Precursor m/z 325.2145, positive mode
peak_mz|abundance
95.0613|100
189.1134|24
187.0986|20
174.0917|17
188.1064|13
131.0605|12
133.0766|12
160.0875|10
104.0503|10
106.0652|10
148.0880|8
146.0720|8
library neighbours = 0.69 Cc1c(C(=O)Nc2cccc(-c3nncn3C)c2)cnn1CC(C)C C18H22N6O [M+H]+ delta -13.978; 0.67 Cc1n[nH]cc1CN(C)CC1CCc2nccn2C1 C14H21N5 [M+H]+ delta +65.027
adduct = [M+H]+
candidate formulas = C18H24N6 (+3.0 ppm), C14H30ClFN4O (-6.2 ppm), C19H29FO3 (-8.8 ppm); 23 CHNOPSFCl formulas within 10 ppm
formula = C18H24N6
fragments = 189.1134 C10H13N4+; 187.0986 C10H11N4+; 95.0613 C5H7N2+
groups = aniline nitrogen; benzene ring; pyrazole
smiles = Cc1nc(-c2ccc(C)c(NCc3cn(C(C)C)nc3C)c2)n[nH]1
name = 2-methyl-N-{[3-methyl-1-(propan-2-yl)-1H-pyrazol-4-yl]methyl}-5-(5-methyl-1H-1,2,4-triazol-3-yl)aniline
instrument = Bruker timsTOF Pro 2
collision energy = 60 eV
ccs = 174.9
